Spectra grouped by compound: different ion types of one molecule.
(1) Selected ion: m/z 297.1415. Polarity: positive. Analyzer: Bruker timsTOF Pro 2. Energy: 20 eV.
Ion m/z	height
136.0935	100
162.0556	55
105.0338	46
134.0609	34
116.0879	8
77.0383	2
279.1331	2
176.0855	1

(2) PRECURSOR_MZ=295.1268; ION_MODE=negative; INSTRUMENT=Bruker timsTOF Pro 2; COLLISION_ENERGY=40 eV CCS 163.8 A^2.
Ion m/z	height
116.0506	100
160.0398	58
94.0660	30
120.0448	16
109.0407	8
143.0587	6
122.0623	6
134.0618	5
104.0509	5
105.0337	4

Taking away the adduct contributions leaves 296.1342 from 297.1415 as [M+H]+, 296.1341 from 295.1268 as [M-H]-.
Formula: C15H18F2N2O2
Fragments: from the [M-H]- precursor, 160.0398 C9H6NO2-; 120.0448 C7H6NO-; 116.0506 C8H6N-; 109.0407 C5H5N2O-; 94.0660 C6H8N-
Smiles: CC1CN(C(=O)CNC(=O)c2ccccc2)CCC1(F)F
